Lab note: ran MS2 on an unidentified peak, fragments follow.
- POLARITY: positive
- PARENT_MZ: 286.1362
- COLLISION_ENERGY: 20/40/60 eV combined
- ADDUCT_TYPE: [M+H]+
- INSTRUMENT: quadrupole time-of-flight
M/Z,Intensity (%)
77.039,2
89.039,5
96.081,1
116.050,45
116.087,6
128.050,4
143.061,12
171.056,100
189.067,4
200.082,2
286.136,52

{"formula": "C16H16FN3O", "smiles": "O=C(c1c[nH]c(-c2ccccc2)n1)N1CC2C(CF)C2C1"}
